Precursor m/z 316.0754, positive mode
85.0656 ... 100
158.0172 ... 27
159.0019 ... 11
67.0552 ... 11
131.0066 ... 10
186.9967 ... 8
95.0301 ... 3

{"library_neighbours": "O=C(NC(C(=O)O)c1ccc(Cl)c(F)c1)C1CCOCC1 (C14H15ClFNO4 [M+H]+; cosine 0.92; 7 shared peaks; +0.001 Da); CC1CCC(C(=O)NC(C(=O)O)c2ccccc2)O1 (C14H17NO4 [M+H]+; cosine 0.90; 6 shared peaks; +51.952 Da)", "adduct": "[M+H]+", "candidate_formulas": "C7H14F5N3O3S (+1.7 ppm), C14H15ClFNO4 (+2.4 ppm), C16H6FN7 (+4.0 ppm), C7H9F4N7O3 (-6.9 ppm); 62 CHNOPSFCl formulas within 10 ppm", "formula": "C14H15ClFNO4", "precursor_ion": "C14H16ClFNO4+", "fragments": "159.0019 C7H5ClFO+; 158.0172 C7H6ClFN+; 131.0066 C6H5ClF+; 85.0656 C5H9O+; 67.0552 C5H7+", "smiles": "O=C(NC(C(=O)O)c1ccc(Cl)c(F)c1)C1CCCCO1", "instrument": "Bruker timsTOF Pro 2", "collision_energy": "40 eV", "ccs": "171.9"}
